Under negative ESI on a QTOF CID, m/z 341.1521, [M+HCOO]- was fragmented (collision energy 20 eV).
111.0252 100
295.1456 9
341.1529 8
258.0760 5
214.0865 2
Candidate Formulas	C15H21FN2O3 (+0.9 ppm), C8H21FN8OS (-1.4 ppm), C18H20N2O2 (+4.8 ppm); 24 CHNOPSFCl formulas within 10 ppm
Formula	C15H21FN2O3
Fragments	295.1456 C15H20FN2O3-, 111.0252 C6H4FO-
Rdbe	6
Smiles	CC(COc1ccc(F)cc1)NC(=O)NC1CCOC1C
